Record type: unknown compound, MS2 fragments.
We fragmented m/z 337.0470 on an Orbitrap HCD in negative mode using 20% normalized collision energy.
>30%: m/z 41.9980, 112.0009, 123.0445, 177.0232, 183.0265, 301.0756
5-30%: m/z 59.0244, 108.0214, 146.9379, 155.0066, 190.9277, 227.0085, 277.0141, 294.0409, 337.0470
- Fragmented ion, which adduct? [M-H]-
- Give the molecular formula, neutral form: C12H13F3N2O4S
- Enter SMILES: CCOC(=O)C1C(c2cccs2)NC(=O)NC1(O)C(F)(F)F
